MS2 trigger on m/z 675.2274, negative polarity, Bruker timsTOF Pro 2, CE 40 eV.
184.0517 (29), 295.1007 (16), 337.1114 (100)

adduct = [2M-H]-
formula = C18H15FN4O2
smiles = c1(NC(C)=O)ccc(F)c(C(=O)Nc2cccc(-c3ncc[nH]3)c2)c1
